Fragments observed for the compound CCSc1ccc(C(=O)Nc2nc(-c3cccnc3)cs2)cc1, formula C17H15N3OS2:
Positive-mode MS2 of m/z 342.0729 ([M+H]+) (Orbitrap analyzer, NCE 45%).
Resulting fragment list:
<pre>
[135.997, 167]
[137.005, 1000] (C7H5OS+)
[165.036, 194] (C9H9OS+)
[177.035, 119] (C8H7N3S+)
[179.027, 76]
[313.034, 51] (C15H11N3OS2+)
[314.041, 58] (C15H12N3OS2+)
[342.073, 219] (C17H16N3OS2+)
</pre>
